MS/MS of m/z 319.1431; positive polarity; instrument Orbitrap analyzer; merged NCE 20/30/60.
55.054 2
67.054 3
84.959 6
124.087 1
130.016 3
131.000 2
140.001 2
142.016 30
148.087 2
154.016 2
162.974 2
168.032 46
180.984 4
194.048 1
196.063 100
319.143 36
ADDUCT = [M+H]+
FORMULA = C15H19ClN6
PRECURSOR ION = C15H20ClN6+
FRAGMENTS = 196.063 C9H11ClN3+; 168.032 C7H7ClN3+; 142.016 C5H5ClN3+
RDBE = 9
NAME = N-[1-(5-chloropyrimidin-2-yl)piperidin-3-yl]-N,5-dimethylpyrimidin-2-amine
SMILES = c1nc(N2CCCC(N(C)c3ncc(C)cn3)C2)ncc1Cl
